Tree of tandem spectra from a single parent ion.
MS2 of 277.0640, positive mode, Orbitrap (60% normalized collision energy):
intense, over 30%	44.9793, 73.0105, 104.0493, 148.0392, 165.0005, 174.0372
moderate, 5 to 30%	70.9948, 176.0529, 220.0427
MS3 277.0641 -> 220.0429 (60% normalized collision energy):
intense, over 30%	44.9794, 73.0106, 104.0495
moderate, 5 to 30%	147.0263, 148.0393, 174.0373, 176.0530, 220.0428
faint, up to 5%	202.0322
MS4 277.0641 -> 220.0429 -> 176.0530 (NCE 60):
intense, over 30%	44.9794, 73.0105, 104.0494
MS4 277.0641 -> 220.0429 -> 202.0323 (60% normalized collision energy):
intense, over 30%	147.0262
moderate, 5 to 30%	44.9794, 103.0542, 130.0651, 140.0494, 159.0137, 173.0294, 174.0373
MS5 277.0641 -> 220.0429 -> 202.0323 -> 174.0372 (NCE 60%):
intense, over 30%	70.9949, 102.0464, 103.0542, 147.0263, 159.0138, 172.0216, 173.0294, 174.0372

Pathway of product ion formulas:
C13H13N2O3S+ -(C2H3NO)-> C11H10NO2S+ -(CO2)-> C10H10NS+
C13H13N2O3S+ -(C2H3NO)-> C11H10NO2S+ -(H2O)-> C11H8NOS+ -(CO)-> C10H8NS+
{"adduct": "[M+H]+", "formula": "C13H12N2O3S", "smiles": "s1c(-c2cccc(C(=O)O)c2)nc(C)c1C(=O)NC"}
